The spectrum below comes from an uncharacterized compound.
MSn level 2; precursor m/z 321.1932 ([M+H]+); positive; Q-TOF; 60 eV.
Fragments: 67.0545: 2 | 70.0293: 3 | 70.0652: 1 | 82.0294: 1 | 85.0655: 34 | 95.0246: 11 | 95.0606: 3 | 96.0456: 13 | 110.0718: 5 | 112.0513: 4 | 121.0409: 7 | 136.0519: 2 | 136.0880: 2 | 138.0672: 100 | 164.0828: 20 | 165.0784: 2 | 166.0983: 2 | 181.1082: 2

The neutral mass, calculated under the [M+H]+ assumption, is 321.1932 - 1.0073 = 320.1859 Da.
Considering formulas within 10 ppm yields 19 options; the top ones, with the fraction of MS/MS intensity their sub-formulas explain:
C16H24N4O3 +3.4 ppm, 100%
C10H25N8O2P +6.6 ppm, 100%
C9H21FN10O2 +8.2 ppm, 100%
Fragment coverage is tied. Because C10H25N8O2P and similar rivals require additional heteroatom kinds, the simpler C16H24N4O3 is chosen (+3.4 ppm; RDBE 7).
Peak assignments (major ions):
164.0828 C8H10N3O+, loss of C8H15NO2
138.0672 C6H8N3O+, loss of C10H17NO2
96.0456 C5H6NO+, loss of C11H19N3O2
95.0246 C4H3N2O+, loss of C12H22N2O2
85.0655 C5H9O+, loss of C11H16N4O2
These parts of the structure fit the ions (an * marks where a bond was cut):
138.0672 *N(*)c1nccc(OCC)n1
95.0246 *Oc1ccnc(*)n1
85.0655 *C1CCCCO1
Result: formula C16H24N4O3, SMILES CCOc1ccnc(N2CCN(C(=O)C3CCCCO3)CC2)n1
